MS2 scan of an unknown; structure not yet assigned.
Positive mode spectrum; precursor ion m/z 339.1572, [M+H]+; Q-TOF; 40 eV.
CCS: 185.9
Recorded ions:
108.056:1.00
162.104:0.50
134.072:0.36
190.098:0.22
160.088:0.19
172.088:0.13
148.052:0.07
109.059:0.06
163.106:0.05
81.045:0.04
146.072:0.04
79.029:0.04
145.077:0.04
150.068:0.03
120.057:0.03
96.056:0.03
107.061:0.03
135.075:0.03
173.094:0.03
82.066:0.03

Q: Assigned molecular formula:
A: C17H18N6O2
Q: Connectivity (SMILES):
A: Cc1noc2ncc(NC(=O)C3CCN(c4cnccn4)CC3)cc12
Q: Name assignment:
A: N-{3-methyl-[1,2]oxazolo[5,4-b]pyridin-5-yl}-1-(pyrazin-2-yl)piperidine-4-carboxamide
